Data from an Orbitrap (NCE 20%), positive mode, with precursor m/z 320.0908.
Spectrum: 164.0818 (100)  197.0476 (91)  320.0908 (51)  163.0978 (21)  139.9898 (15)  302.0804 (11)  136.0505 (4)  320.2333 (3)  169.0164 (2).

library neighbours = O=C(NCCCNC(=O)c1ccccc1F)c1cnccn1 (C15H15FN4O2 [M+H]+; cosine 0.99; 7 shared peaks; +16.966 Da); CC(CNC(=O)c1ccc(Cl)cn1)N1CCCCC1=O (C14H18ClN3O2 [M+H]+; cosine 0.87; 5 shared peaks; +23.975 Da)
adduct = [M+H]+
formula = C14H14ClN5O2
fragments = 302.0804 C14H13ClN5O+, 197.0476 C9H10ClN2O+, 164.0818 C8H10N3O+, 163.0978 C8H11N4+, 139.9898 C6H3ClNO+, 136.0505 C6H6N3O+
groups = amide, pyridine, aryl chloride
smiles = O=C(NCCCNC(=O)c1cccnc1Cl)c1cnccn1
